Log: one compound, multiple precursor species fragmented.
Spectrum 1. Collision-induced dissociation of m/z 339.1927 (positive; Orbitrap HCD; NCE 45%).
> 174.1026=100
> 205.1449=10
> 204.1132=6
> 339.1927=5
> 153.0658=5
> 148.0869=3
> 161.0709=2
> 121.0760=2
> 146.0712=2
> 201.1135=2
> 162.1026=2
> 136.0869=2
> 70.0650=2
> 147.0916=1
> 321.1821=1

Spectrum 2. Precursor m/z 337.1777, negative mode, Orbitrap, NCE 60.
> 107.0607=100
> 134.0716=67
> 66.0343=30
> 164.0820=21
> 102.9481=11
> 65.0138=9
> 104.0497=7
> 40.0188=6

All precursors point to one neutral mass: 338.1854 from 339.1927 as [M+H]+, 338.1850 from 337.1777 as [M-H]-.
FORMULA: C18H22N6O
FRAGMENTS: from the [M-H]- precursor, 164.0820 C8H10N3O-; 134.0716 C7H8N3-; 107.0607 C6H7N2-; 66.0343 C4H4N-; 65.0138 C3HN2-
SMILES: CN(C(=O)c1cc(C2CC2)[nH]n1)C1CN(c2cc3c(nn2)CCC3)C1
NAME: N-(1-{5H,6H,7H-cyclopenta[c]pyridazin-3-yl}azetidin-3-yl)-3-cyclopropyl-N-methyl-1H-pyrazole-5-carboxamide
